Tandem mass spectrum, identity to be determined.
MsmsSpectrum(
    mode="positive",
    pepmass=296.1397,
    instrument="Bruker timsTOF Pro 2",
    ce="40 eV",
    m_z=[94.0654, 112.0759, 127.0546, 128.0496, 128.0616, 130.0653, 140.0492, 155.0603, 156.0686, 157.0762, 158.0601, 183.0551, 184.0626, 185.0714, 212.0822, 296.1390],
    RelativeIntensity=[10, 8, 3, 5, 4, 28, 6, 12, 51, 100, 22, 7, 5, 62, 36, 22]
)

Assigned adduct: [M+H]+. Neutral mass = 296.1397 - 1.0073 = 295.1324 Da.
Only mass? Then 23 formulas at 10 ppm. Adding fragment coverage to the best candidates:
C8H19FN7O2P +0.8 ppm, 99%
C17H17N3O2 +1.2 ppm, 100%
C10H14FN9O +6.4 ppm, 100%
Parsimony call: C17H17N3O2 (+1.2 ppm, RDBE 11) beats C10H14FN9O, which covers the fragments equally but needs more heteroatom kinds.
Breaking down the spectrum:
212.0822 C12H10N3O+, loss of C5H8O
185.0714 C11H9N2O+, loss of C6H9NO
157.0762 C10H9N2+, loss of C7H9NO2
156.0686 C10H8N2+, loss of C7H10NO2
155.0603 C10H7N2+, loss of C7H11NO2
Q: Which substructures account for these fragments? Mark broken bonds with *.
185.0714 *C(=O)c1cnnc(-c2ccccc2)c1
157.0762 *c1cnnc(-c2ccccc2)c1
156.0686 *c1cnnc(-c2ccccc2)c1
155.0603 *c1cnnc(-c2ccccc2)c1
Record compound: 5-(6-phenylpyridazine-4-carbonyl)-5-azaspiro[2.4]heptan-7-ol [C17H17N3O2] OC1CN(C(=O)c2cnnc(-c3ccccc3)c2)CC12CC2
